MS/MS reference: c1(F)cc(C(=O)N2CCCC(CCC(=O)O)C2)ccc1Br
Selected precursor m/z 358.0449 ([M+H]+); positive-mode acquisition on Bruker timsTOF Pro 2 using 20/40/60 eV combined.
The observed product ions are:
(200.9352, 100)(C7H3BrFO+)  (172.9407, 27)(C6H3BrF+)  (358.0451, 9)(C15H18BrFNO3+)  (340.0342, 9)(C15H16BrFNO2+)  (94.0217, 3)(C6H3F+)
CCS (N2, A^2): 171.3
